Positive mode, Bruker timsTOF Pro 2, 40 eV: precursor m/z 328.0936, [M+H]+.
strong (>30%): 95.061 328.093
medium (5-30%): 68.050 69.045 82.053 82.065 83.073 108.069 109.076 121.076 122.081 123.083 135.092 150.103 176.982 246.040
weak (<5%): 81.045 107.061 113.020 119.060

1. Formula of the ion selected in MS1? C14H16F2N3O2S+
2. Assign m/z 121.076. C7H9N2+
3. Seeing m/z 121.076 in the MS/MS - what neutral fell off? C7H7F2NO2S
4. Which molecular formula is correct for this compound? C14H15F2N3O2S
5. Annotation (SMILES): O=S(=O)(c1cc(F)cc(F)c1)N1CCCC(c2ncc[nH]2)C1
